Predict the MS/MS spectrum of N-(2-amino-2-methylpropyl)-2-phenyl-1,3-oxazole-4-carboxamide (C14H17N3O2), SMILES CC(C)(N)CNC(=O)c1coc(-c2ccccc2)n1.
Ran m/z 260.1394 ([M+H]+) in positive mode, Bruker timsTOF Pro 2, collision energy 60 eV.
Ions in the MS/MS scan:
Ion m/z, I(rel), ion
77.0387, 5, C6H5+
89.0387, 63, 
116.0499, 100, C8H6N+
128.0500, 3, C9H6N+
144.0447, 9, C9H6NO+
Ion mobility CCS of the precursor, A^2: 166.3
